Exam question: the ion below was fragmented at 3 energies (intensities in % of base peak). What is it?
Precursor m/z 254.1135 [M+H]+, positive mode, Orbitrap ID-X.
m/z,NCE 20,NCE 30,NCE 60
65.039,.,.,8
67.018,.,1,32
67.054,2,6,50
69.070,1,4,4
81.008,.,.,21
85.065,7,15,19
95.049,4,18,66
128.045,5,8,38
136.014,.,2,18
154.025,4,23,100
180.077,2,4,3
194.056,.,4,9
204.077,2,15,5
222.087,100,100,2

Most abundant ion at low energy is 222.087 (C10H12N3O3+); at high energy it is 154.025 (C5H4N3O3+).
Formula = C11H15N3O4
Smiles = COC1(CC(=O)Nc2cc(C(=O)O)[nH]n2)CCC1
